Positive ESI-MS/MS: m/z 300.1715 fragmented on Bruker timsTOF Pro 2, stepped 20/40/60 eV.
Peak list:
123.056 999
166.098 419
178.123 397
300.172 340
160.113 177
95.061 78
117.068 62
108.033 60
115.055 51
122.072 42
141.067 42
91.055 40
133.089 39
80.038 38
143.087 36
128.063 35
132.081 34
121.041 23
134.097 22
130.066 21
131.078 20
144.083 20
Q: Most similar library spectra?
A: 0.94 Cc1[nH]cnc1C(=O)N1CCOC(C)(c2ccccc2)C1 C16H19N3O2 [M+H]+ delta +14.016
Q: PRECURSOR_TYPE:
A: [M+H]+
Q: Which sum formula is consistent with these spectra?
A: C17H21N3O2
Q: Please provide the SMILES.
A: CCc1nc[nH]c1C(=O)N1CCOC(C)(c2ccccc2)C1
Q: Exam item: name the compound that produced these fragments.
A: 4-(4-ethyl-1H-imidazole-5-carbonyl)-2-methyl-2-phenylmorpholine
